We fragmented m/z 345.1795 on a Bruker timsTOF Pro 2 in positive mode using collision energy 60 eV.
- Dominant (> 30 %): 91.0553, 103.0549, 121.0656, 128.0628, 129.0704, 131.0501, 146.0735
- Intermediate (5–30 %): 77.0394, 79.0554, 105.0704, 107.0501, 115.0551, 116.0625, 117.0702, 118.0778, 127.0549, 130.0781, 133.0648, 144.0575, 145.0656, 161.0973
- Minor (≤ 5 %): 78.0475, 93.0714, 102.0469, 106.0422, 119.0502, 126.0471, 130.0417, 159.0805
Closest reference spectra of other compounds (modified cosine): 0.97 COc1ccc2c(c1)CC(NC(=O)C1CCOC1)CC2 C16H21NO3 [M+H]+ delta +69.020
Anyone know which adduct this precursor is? [M+H]+
Candidate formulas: C17H23F3N2O2 (+3.1 ppm), C15H20N8O2 (+3.8 ppm), C14H24N4O6 (+7.7 ppm), C17H29ClN2OS (+9.6 ppm); 49 CHNOPSFCl formulas within 10 ppm
What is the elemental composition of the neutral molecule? C17H23F3N2O2
Translate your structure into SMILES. C1C(c2cccc(OC)c2)CC1N(C)CC(=O)N(C)CC(F)(F)F
